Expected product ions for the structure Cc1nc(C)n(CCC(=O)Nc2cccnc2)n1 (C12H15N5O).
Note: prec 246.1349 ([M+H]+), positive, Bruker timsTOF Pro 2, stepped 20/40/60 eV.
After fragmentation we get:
peak 149.072 / 100
peak 98.072 / 35
peak 95.061 / 33
peak 78.034 / 29
peak 121.040 / 22
peak 246.135 / 16
peak 152.083 / 10
peak 96.045 / 7
peak 121.077 / 3
peak 68.050 / 2
peak 93.045 / 2
